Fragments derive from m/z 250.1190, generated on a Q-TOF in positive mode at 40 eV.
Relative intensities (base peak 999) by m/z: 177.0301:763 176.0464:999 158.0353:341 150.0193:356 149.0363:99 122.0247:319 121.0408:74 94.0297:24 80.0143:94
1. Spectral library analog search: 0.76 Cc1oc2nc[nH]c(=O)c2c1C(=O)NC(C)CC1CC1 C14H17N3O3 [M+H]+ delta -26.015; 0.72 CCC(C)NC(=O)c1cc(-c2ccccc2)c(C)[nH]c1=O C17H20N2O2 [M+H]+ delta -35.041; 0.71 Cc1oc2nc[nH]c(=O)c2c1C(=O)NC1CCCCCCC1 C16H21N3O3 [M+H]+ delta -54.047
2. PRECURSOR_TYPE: [M+H]+
3. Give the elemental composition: C12H15N3O3
4. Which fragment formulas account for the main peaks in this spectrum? 177.0301 C8H5N2O3+; 176.0464 C8H6N3O2+; 158.0353 C8H4N3O+; 149.0363 C7H5N2O2+; 121.0408 C6H5N2O+
5. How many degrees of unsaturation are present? 7
6. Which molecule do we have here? 6-methyl-N-(2-methylpropyl)-4-oxo-3H,4H-furo[2,3-d]pyrimidine-5-carboxamide
7. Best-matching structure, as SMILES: Cc1oc2nc[nH]c(=O)c2c1C(=O)NCC(C)C
